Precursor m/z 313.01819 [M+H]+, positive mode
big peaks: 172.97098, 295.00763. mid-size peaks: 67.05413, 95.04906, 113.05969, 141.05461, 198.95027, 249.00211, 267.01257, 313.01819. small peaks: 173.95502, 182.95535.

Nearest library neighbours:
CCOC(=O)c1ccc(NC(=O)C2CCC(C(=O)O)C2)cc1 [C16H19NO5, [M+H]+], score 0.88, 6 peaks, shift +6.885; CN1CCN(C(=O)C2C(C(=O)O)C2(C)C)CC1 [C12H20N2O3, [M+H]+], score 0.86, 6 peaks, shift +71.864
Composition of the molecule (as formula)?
C12H13BrN2O3
Key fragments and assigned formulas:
295.00763 C12H12BrN2O2+; 267.01257 C11H12BrN2O+; 249.00211 C11H10BrN2+; 172.97098 C5H6BrN2+; 141.05461 C7H9O3+
Neutral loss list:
H2O (water) to 295.00763, CH2O2 (formic acid (or H2O + CO)) to 267.01257
From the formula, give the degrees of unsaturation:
7
Give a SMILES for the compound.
O=C(O)C1CCC(C(=O)Nc2ccc(Br)cn2)C1
Instrument:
Orbitrap ID-X
CE:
NCE 30%
